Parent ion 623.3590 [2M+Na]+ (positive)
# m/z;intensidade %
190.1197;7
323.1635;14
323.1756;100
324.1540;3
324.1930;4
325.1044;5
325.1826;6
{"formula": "C18H24N2O2", "smiles": "Cc1cc(C)cc(C2(C(=O)N3CCNC(=O)CC3)CCC2)c1", "instrument": "Bruker timsTOF Pro 2", "collision_energy": "20 eV", "ccs": "243.6"}
